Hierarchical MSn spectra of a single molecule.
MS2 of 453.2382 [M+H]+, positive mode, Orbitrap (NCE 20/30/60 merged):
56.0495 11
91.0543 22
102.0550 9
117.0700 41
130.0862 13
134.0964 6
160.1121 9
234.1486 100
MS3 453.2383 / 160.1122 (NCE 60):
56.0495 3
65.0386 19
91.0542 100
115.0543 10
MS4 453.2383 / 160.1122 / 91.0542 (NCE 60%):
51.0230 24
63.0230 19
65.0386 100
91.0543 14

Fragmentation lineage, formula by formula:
C26H33N2O5+, minus C15H19NO5 gives C11H14N+, minus C4H7N gives C7H7+
{"formula": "C26H32N2O5", "name": "Delapril", "smiles": "CCOC(=O)C(CCc1ccccc1)NC(C)C(=O)N(CC(=O)O)C1Cc2ccccc2C1"}
